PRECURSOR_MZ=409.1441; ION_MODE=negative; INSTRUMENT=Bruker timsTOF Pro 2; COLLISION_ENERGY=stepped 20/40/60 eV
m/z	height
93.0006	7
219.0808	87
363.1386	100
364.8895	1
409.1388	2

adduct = [M+HCOO]-
neutral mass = 364.1457
fragments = 363.1386 C18H23N2O4S-, 219.0808 C8H15N2O3S-, 93.0006 C2H5O2S-
formula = C18H24N2O4S
smiles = CCS(=O)(=O)C1CCN(C(=O)NCc2c(C)oc3ccccc23)CC1
